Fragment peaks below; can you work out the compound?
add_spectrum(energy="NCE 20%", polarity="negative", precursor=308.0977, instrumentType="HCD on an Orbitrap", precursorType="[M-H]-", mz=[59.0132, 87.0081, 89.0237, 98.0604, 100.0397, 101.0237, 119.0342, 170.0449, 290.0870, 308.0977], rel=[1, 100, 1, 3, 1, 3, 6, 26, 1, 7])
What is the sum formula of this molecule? C11H19NO9
Chemotaxonomic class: Carbohydrates and carbohydrate conjugates
Top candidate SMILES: CC(=O)NC1C(O)CC(O)(C(=O)O)OC1C(O)C(O)CO
Proper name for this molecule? N-acetylneuraminic acid
